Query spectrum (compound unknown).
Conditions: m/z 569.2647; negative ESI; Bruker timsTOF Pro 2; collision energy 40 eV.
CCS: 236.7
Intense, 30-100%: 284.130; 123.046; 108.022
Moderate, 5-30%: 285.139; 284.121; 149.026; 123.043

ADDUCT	[2M-H]-
FORMULA	C17H19NO3
SMILES	O=C(COc1ccc(O)cc1)NCCCc1ccccc1
